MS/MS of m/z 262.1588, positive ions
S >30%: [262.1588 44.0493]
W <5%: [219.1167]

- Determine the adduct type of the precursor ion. [M+H]+
- What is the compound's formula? C19H19N
- What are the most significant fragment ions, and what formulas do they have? 219.1167 C17H15+, 44.0493 C2H6N+
- Classification: Benzenoids > Dibenzocycloheptenes
- Please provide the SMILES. CN1CCC2=C(C1)c1ccccc1Cc1ccccc12
- Known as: Setiptiline
- Instrument: Orbitrap ID-X
- Collision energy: merged NCE 20/30/60
